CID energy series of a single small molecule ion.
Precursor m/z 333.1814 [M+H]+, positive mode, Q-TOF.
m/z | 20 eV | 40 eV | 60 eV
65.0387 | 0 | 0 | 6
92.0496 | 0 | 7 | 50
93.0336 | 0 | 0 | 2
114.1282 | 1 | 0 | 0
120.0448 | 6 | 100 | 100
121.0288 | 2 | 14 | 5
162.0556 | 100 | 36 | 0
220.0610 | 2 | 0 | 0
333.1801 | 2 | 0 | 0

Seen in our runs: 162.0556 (C9H8NO2+) tops the low-energy scan, 120.0448 (C7H6NO+) tops the high-energy scan.
FRAGMENTS: 162.0556 C9H8NO2+, 121.0288 C7H5O2+, 120.0448 C7H6NO+, 92.0496 C6H6N+
FORMULA: C18H24N2O4
SMILES: CCC1CCCCN1C(=O)COC(=O)c1ccc(NC(C)=O)cc1
